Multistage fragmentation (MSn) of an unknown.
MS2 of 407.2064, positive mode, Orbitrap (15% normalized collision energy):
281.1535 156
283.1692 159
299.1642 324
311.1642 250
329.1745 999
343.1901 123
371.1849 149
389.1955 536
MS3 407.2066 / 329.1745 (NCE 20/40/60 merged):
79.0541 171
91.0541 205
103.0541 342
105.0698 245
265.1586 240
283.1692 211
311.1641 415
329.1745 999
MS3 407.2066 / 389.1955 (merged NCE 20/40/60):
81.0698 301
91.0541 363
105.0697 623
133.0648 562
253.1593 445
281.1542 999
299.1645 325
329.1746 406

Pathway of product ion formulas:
C22H31O7+, minus C2H6O3 gives C20H25O4+
C22H31O7+, minus H2O gives C22H29O6+
1. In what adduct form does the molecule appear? [M+H]+
2. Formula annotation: C22H30O7
3. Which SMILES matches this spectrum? C1CC2C34COC(O)(C(O)C3C(C)(C)CCC4OC(C)=O)C23C(=O)C(=C)C1C3O
4. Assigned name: Lasiokaurin
5. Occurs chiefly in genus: Isodon
